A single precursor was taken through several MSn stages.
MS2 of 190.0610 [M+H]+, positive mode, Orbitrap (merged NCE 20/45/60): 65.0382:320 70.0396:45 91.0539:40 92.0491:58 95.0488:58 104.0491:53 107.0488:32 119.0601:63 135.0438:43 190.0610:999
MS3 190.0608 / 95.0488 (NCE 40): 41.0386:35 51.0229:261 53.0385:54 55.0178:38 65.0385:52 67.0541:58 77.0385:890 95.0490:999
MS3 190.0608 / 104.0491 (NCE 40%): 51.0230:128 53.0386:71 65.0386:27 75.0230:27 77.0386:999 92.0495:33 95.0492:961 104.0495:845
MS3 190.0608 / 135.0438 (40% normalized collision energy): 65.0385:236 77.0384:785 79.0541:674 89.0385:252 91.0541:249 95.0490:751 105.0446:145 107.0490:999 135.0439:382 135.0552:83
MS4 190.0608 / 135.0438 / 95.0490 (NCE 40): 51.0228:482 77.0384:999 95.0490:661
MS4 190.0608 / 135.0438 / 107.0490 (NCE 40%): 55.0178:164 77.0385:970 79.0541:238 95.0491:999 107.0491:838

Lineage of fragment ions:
C9H8N3O2+, minus C3HN3O gives C6H7O+
C9H8N3O2+, minus CHN3 gives C8H7O2+, minus C2O gives C6H7O+
C9H8N3O2+, minus CHN3 gives C8H7O2+, minus CO gives C7H7O+
Formula: C9H7N3O2
Smiles: O=C(O)c1ccc(-n2cncn2)cc1
